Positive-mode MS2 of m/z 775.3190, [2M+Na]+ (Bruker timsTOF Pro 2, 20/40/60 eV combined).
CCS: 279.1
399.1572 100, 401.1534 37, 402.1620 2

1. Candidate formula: C19H25ClN4O2
2. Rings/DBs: 9
